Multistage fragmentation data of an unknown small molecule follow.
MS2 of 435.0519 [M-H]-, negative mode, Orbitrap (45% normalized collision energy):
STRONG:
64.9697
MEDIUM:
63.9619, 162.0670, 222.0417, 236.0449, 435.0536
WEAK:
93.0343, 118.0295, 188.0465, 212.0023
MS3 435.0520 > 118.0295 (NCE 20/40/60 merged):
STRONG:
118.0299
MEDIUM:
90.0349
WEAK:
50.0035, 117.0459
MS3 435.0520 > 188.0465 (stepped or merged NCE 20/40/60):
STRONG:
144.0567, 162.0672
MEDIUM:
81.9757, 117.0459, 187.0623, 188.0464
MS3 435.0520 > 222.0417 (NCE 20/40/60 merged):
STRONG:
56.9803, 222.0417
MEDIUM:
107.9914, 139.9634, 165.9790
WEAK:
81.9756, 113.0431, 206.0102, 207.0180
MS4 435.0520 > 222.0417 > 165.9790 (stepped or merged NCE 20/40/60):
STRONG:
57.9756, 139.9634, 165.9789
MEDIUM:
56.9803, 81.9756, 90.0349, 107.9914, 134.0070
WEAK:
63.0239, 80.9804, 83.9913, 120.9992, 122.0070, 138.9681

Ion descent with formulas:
C19H19N2O4S3- -(C12H15NO3S3)-> C7H4NO-
C19H19N2O4S3- -(C8H7NO4S)-> C11H12NS2- -(C4H8)-> C7H4NS2-
Molecular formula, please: C19H20N2O4S3. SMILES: CC(C)(C)c1csc(-c2csc(S(=O)(=O)NCc3ccc4c(c3)OCO4)c2)n1. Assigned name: N-[(2H-1,3-BENZODIOXOL-5-YL)METHYL]-4-(4-TERT-BUTYL-1,3-THIAZOL-2-YL)THIOPHENE-2-SULFONAMIDE.
